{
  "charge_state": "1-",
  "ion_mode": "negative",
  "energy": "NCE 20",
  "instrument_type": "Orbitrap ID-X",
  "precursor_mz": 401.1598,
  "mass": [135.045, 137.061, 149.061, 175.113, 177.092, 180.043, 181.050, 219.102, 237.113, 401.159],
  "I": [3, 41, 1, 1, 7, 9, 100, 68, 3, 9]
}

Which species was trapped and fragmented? [M-H]-
Formulas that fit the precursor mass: C20H32Cl2N2S (+1.9 ppm), C22H26O7 (-1.9 ppm), C9H24F5N8O2P (-2.3 ppm), C23H30O2S2 (-4.1 ppm); 67 CHNOPSFCl formulas within 5 ppm
Formula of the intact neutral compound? C22H26O7
Formula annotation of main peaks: 219.102 C13H15O3-, 181.050 C9H9O4-, 180.043 C9H8O4-, 177.092 C11H13O2-, 137.061 C8H9O2-, 135.045 C8H7O2-
Which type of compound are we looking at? Azaphilones
Which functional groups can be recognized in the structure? ester, ketone, phenol, alcohol, methoxy, benzene ring
Give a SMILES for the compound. CCCC1=CC2=C(CO1)C(=O)C(C)(O)C(OC(=O)c1c(C)cc(OC)cc1O)C2
